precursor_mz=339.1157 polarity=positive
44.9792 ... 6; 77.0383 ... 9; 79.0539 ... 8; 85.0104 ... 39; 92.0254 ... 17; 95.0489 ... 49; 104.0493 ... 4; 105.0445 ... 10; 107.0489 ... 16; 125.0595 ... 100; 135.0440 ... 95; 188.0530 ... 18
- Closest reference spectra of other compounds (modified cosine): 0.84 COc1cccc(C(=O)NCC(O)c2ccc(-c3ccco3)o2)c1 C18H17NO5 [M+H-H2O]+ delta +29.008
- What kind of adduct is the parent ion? [M+H]+
- What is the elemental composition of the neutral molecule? C19H18N2O2S
- Functional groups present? amide; methoxy; benzene ring; thiazole
- 2D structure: COc1cccc(C(=O)NCCc2csc(-c3ccccc3)n2)c1
- Instrument: Orbitrap ID-X
- Energy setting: 60% (normalized)
